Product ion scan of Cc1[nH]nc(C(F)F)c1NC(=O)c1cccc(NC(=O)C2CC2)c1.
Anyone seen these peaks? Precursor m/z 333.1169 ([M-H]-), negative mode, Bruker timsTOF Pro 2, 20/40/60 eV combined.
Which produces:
313.111/3 293.105/100 225.077/19 224.070/2 200.072/31 132.045/6 131.038/3
CCS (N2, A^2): 189.5
